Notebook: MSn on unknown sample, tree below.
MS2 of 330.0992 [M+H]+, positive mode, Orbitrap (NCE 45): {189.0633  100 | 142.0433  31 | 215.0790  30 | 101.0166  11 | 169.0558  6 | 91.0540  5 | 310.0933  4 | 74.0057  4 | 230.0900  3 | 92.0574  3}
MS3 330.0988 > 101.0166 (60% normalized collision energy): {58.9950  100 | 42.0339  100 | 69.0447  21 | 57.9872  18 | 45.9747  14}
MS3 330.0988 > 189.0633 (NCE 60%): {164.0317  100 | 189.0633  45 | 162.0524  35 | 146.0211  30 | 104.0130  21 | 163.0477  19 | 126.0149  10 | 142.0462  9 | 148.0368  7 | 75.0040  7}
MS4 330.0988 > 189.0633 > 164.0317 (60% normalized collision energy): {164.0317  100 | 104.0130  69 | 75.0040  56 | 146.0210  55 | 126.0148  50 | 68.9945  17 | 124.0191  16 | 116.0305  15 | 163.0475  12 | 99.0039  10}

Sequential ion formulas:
C13H15F3N5S+ -(C10H10F3N3)-> C3H5N2S+
C13H15F3N5S+ -(C5H7N3S)-> C8H8F3N2+
Q: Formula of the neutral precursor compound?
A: C13H14F3N5S
Q: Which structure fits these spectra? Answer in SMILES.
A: Cc1nsc(N2CCN(c3ccc(C(F)(F)F)cn3)CC2)n1
